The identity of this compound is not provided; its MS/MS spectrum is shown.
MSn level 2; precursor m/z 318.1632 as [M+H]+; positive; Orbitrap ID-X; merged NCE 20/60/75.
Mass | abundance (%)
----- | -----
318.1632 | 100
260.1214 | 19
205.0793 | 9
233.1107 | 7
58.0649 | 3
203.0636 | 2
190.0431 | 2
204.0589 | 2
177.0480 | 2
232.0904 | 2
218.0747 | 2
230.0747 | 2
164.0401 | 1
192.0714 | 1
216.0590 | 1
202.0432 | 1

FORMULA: C17H23N3OS
SMILES: CC1CN(c2ncnc3sc4c(c23)CCCCC4)CC(C)O1
NAME: 4-(2,6-dimethylmorpholin-4-yl)-6,7,8,9-tetrahydro-5H-cyclohepta[4,5]thieno[2,3-d]pyrimidine
